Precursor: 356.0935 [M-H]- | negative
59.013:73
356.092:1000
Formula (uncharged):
C16H21Cl2N3O2
PRECURSOR_FORMULA:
C16H20Cl2N3O2-
So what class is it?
Organoheterocyclic compounds > Benzimidazoles
Present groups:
carboxylic acid, aniline nitrogen, benzene ring, imidazole
Compound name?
Bendamustine
Structure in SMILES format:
C(CC(=O)O)Cc1nc2cc(N(CCCl)CCCl)ccc2n1C
MS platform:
Orbitrap ID-X
Energy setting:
20% (normalized)
